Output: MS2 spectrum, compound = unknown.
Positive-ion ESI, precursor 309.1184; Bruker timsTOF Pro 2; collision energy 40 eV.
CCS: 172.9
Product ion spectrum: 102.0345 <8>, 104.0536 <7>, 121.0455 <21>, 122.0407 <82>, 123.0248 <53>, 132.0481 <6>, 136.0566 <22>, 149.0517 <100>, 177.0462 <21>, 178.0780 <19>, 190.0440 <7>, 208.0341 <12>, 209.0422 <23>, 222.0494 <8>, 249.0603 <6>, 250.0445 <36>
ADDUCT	[M+H]+
NEUTRAL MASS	308.1107
PRECURSOR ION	C14H18FN4OS+
FRAGMENTS	250.0445 C11H9FN3OS+, 222.0494 C10H9FN3S+, 208.0341 C9H7FN3S+, 178.0780 C9H9FN3+, 104.0536 C4H10NS+
FORMULA	C14H17FN4OS
RDBE	8
GROUPS	amide; thioether; benzene ring; aryl fluoride
SMILES	CCCNC(=O)CSc1nnc(-c2ccccc2F)n1C
